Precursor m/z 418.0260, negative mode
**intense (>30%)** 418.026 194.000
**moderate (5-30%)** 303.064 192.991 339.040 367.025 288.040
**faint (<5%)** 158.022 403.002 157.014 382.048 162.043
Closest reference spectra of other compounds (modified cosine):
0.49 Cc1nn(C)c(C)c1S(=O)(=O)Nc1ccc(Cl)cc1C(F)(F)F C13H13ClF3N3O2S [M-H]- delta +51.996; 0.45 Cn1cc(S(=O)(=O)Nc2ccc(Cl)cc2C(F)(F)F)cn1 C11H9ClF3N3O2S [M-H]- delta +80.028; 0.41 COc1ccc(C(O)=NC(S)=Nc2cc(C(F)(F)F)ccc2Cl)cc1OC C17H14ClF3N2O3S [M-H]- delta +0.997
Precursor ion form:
[M-H]-
Exact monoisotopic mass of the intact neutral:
419.0318
Formula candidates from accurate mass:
C10H8F6N7O3P (+0.6 ppm), C16H13ClF3N3O3S (+3.5 ppm), C15H11F2NO11 (+7.8 ppm), C11H8F3N9O4S (-9.4 ppm); 273 CHNOPSFCl formulas within 10 ppm
Empirical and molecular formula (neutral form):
C16H13ClF3N3O3S
For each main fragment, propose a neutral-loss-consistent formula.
403.002 C15H9ClF3N3O3S-; 367.025 C15H8F3N3O3S-; 194.000 C7H4ClF3N-; 158.022 C7H3F3N-
Proposed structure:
Cn1c(=O)n(C)c2cc(S(=O)(=O)Nc3cc(C(F)(F)F)ccc3Cl)ccc21
Instrument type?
Bruker timsTOF Pro 2
Which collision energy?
40 eV
CCS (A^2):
188.2
